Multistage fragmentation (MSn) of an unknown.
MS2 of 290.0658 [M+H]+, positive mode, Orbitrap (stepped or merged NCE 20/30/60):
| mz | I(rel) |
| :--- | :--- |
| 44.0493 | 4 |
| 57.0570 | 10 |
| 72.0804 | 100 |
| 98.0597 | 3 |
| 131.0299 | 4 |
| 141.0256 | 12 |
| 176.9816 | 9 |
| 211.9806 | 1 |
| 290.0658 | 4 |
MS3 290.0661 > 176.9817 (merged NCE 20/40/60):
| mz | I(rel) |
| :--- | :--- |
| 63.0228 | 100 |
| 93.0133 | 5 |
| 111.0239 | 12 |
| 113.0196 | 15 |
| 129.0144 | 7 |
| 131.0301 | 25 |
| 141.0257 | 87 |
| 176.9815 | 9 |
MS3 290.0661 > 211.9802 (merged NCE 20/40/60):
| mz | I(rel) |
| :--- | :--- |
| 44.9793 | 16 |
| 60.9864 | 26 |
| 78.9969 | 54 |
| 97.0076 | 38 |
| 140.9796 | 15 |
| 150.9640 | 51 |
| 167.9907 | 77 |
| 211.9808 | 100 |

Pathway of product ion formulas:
C12H14F2NO3S+ -(C6H11NO)-> C6H3F2O2S+
- What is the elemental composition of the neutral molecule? C12H13F2NO3S
- Give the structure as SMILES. C(=O)(CS(=O)(=O)c1cc(F)ccc1F)N(C)C1CC1
